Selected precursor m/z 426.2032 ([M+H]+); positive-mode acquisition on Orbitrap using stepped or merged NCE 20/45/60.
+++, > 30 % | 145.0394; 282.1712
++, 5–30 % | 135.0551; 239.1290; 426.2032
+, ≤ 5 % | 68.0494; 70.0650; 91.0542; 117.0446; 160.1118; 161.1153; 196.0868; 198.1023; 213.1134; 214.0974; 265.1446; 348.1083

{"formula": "C24H23N7O", "smiles": "O=C(c1ccc2nc[nH]c2c1)N1CCN(c2nc(-c3ccccn3)nc3c2CCC3)CC1"}
